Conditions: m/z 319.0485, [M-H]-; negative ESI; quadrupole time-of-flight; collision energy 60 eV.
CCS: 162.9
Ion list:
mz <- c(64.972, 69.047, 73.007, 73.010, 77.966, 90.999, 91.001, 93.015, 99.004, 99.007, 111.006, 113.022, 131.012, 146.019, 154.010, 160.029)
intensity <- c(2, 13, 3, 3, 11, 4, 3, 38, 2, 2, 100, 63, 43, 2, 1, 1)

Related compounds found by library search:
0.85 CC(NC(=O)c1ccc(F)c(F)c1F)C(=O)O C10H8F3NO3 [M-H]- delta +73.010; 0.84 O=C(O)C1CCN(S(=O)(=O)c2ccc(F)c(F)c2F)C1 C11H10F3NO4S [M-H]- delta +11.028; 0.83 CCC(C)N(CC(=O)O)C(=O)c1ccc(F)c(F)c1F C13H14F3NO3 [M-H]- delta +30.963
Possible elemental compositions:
C11H11F3N4O2S (+0.9 ppm), C14H10F2N4OS (+4.5 ppm), C11H9ClN8O2 (+6.5 ppm), C10H19Cl2FN2O2S (+9.2 ppm); 87 CHNOPSFCl formulas within 10 ppm
Write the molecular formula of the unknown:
C11H11F3N4O2S
Best-matching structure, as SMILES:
c1(F)ccc(S(=O)(=O)NCc2nncn2CC)c(F)c1F
